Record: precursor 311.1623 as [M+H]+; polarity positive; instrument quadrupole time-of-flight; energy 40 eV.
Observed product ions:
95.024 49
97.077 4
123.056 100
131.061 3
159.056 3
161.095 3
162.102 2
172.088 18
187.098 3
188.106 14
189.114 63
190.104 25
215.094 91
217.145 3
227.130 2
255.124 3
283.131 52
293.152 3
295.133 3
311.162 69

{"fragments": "215.094 C11H11N4O+; 189.114 C10H13N4+; 123.056 C6H7N2O+", "formula": "C16H18N6O", "groups": "amide; benzene ring; pyrazole", "smiles": "CCn1cc(C(=O)Nc2cccc(-c3nnc(C)n3C)c2)cn1"}
